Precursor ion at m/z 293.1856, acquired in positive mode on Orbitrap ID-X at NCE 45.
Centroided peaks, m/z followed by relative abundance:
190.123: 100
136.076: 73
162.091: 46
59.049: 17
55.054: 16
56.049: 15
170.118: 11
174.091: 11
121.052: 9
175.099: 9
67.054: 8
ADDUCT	[M+H]+
NEUTRAL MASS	292.1787
FORMULA	C16H24N2O3
GROUPS	amide, methoxy, aniline nitrogen, benzene ring, piperidine
SMILES	COc1ccccc1N1CCC(NC(=O)C(C)OC)CC1
